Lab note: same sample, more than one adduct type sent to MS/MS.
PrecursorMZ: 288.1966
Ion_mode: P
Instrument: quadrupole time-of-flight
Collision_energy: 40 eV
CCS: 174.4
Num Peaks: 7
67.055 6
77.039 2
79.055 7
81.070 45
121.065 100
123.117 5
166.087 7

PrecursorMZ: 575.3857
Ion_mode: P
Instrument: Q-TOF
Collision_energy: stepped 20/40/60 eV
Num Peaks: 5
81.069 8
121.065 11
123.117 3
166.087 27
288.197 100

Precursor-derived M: 287.1893 from 288.1966 as [M+H]+, 287.1892 from 575.3857 as [2M+H]+.
What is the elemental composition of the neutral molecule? C18H25NO2. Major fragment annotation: from the [2M+H]+ precursor, 288.197 C18H26NO2+; 166.087 C9H12NO2+; 123.117 C9H15+; 121.065 C8H9O+; 81.069 C6H9+. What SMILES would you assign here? COc1ccc(CC(=O)NC(C)C2CC3CCC2C3)cc1.
